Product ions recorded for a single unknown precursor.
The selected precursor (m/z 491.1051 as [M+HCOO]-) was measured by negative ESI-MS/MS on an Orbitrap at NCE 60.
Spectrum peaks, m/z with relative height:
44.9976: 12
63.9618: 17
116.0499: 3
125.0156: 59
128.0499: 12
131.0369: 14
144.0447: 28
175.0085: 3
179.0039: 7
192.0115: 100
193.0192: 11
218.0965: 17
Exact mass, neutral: 446.1067
For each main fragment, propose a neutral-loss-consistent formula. 192.0115 C9H6NO2S-; 128.0499 C9H6N-; 63.9618 O2S-
Which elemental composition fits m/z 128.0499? C9H6N-
What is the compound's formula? C22H23ClN2O4S
2D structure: O=C(Cn1cc(S(=O)(=O)Cc2ccccc2Cl)c2ccccc21)NCC1CCCO1
